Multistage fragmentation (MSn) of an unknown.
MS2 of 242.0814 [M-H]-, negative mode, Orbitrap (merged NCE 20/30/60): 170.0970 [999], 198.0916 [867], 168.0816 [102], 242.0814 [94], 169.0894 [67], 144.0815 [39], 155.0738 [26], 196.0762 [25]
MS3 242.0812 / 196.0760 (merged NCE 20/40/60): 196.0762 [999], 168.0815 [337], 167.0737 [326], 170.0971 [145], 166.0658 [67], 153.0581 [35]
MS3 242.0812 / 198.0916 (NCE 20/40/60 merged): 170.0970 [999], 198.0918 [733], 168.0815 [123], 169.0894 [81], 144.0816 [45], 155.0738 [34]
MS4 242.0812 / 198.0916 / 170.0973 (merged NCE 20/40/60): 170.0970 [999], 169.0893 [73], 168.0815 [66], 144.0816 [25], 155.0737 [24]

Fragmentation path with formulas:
C14H12NO3-, minus CH2O2 gives C13H10NO-
C14H12NO3-, minus CO2 gives C13H12NO-, minus CO gives C12H12N-
{"formula": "C14H13NO3", "smiles": "Cc1ccc(-n2cc(C(=O)O)ccc2=O)cc1C"}
